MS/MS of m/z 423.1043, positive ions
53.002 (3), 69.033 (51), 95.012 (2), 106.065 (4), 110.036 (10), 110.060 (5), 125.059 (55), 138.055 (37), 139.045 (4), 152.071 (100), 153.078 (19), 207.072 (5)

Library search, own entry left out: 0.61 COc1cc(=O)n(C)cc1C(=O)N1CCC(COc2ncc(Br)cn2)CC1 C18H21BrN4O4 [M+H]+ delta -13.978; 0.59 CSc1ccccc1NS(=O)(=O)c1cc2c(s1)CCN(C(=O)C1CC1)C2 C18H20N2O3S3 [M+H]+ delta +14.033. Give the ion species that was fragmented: [M+H]+. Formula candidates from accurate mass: C19H22N2O5S2 (0.0 ppm), C20H12F6N4 (+1.0 ppm), C15H26F3O4PS2 (+1.9 ppm), C14H24ClFO11 (-5.0 ppm); 130 CHNOPSFCl formulas within 5 ppm. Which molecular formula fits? C19H22N2O5S2. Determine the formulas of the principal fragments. 207.072 C11H13NOS+; 153.078 C8H11NO2+; 152.071 C8H10NO2+; 138.055 C7H8NO2+; 125.059 C7H9O2+; 110.060 C6H8NO+; 106.065 C7H8N+; 69.033 C4H5O+. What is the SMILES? COc1ccc(NS(=O)(=O)c2cc3c(s2)CCN(C(=O)C2CC2)C3)cc1OC. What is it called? 5-CYCLOPROPANECARBONYL-N-(3,4-DIMETHOXYPHENYL)-4H,5H,6H,7H-THIENO[3,2-C]PYRIDINE-2-SULFONAMIDE. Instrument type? Orbitrap ID-X. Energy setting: 60% (normalized).
